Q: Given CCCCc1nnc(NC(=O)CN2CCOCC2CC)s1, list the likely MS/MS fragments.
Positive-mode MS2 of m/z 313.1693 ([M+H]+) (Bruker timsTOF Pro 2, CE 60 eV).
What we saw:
74.0609 7 C3H8NO+
75.0018 2
86.0608 12 C4H8NO+
100.0766 100 C5H10NO+
128.1076 96 C7H14NO+
158.0753 3 C6H12N3S+
CCS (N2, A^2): 179.5
